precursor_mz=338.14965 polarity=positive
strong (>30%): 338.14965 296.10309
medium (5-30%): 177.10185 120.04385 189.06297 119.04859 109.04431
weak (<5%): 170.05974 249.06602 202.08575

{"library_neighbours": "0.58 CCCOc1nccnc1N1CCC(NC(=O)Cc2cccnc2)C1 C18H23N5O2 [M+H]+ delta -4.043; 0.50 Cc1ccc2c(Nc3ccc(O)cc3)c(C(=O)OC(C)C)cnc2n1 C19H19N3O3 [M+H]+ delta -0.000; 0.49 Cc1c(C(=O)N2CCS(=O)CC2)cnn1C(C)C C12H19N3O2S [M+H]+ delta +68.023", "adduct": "[M+H]+", "candidate_formulas": "C9H17F2N9O3 (+0.4 ppm), C19H19N3O3 (-0.8 ppm), C11H21ClFN7O2 (-1.6 ppm), C12H24F4NO3P (-1.8 ppm), C14H28ClN3S2 (+3.1 ppm); 23 CHNOPSFCl formulas within 5 ppm", "formula": "C19H19N3O3", "fragments": "177.10185 C10H13N2O+; 120.04385 C7H6NO+; 119.04859 C8H7O+", "smiles": "n1cc(C(=O)NCCCNc2cc(=O)oc3ccccc23)ccc1C", "instrument": "Orbitrap ID-X", "collision_energy": "20% (normalized)"}
